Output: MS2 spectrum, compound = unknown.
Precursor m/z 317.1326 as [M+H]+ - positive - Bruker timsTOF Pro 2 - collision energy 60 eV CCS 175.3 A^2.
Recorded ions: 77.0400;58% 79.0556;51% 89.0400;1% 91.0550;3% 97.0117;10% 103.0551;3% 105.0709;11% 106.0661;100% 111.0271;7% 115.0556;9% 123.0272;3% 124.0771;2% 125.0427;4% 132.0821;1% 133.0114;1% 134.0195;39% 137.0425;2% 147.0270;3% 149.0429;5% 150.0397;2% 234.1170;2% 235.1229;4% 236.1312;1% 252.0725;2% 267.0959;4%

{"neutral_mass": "316.1245", "precursor_ion": "C17H21N2O2S+", "fragments": "134.0195 C8H6S+; 111.0271 C6H7S+; 106.0661 C7H8N+; 97.0117 C5H5S+; 77.0400 C6H5+", "formula": "C17H20N2O2S", "rdbe": "9", "groups": "amide; pyridine; thiophene", "name": "5,6-dimethyl-N-({4-methyl-4H,6H,7H-thieno[3,2-c]pyran-4-yl}methyl)pyridine-2-carboxamide", "smiles": "Cc1ccc(C(=O)NCC2(C)OCCc3sccc32)nc1C"}
